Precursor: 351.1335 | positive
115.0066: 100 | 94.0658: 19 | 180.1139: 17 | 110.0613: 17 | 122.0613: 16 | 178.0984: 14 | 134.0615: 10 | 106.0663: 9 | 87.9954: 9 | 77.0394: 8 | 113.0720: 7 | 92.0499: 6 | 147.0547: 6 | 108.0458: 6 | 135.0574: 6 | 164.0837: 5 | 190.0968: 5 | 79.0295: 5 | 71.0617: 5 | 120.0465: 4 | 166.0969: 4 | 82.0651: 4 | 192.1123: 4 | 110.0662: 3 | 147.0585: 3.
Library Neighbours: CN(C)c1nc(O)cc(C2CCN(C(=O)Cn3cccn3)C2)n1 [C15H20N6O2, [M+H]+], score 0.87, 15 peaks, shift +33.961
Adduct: [M+H]+
Formula: C15H19ClN6O2
Groups: amide, pyrrolidine, pyrazole, pyrimidine, aryl chloride
Smiles: CN(C)c1nc(O)cc(C2CCN(C(=O)Cn3cc(Cl)cn3)C2)n1
Instrument: Bruker timsTOF Pro 2
Collision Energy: 60 eV
Ccs: 171.8
